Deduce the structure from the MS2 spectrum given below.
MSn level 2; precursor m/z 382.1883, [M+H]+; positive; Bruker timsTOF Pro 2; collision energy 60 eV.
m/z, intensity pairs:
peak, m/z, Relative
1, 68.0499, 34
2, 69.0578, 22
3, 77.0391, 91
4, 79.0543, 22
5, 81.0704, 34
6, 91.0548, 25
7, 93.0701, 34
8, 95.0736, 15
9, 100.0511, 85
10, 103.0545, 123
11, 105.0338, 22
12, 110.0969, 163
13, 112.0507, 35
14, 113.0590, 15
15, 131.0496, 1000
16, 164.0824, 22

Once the [M+H]+ adduct is accounted for, M = 382.1883 - 1.0073 = 381.1810 Da.
Elemental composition C20H23N5O3 (+2.5 ppm, RDBE 12), picked from 58 formulas within 10 ppm.
Product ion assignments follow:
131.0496 C9H7O+, loss of C11H17N5O2
110.0969 C7H12N+, loss of C13H12N4O3
103.0545 C8H7+, loss of C12H17N5O3
100.0511 C3H6N3O+, loss of C17H18N2O2
77.0391 C6H5+, loss of C14H19N5O3; phenyl
Correct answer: Cn1c(C2C(C3CC3)CCN2C(=O)NCc2cc3ccccc3o2)n[nH]c1=O with formula C20H23N5O3
